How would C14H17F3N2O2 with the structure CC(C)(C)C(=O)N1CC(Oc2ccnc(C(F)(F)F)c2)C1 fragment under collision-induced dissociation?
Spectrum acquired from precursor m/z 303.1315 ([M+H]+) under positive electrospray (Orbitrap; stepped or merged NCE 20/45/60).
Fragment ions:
Mass  relative abundance
57.070  1000
303.132  687
140.107  381
248.089  77
164.032  69
56.049  45
